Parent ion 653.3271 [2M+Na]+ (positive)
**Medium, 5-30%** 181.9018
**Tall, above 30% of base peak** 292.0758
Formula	C16H21N5O2
Rdbe	9
Instrument	Bruker timsTOF Pro 2
Collision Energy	60 eV
Ccs	245.6
